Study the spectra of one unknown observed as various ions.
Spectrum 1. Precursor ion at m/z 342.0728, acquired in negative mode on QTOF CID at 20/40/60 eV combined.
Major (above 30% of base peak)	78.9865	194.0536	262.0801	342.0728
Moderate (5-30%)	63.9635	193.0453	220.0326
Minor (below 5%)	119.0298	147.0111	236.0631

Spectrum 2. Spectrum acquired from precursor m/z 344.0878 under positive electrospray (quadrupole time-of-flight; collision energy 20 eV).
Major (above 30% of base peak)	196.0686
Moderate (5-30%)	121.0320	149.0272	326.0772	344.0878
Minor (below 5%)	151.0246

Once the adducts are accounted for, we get 343.0801 from 342.0728 as [M-H]-; 343.0805 from 344.0878 as [M+H]+.
{"formula": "C14H15F2N3O3S", "fragments": "from the [M-H]- precursor, 262.0801 C13H10F2N3O-; 220.0326 C10H4F2N3O-; 194.0536 C9H6F2N3-; 78.9865 CH3O2S-; 63.9635 O2S-", "smiles": "CS(=O)(=O)CCCC(=O)Nc1cc(-c2cccc(F)c2F)n[nH]1"}
